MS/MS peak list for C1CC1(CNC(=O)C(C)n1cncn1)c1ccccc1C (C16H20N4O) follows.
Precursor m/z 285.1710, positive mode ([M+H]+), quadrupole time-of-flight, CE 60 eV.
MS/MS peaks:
Peak;Peak m/z;rel. int.;ion
1;155.086;0.037;
2;145.102;0.023;C11H13+
3;144.081;0.047;C10H10N+
4;143.086;0.029;C11H11+
5;141.071;0.141;C11H9+
6;130.075;0.190;
7;129.070;0.182;C10H9+
8;128.063;0.284;C10H8+
9;127.055;0.056;C10H7+
10;117.070;0.524;C9H9+
11;115.055;1.000;C9H7+
12;105.071;0.257;C8H9+
13;103.055;0.048;C8H7+
14;91.055;0.531;C7H7+
15;79.055;0.034;C6H7+
16;77.040;0.045;C6H5+
Ion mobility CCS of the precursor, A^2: 167.6
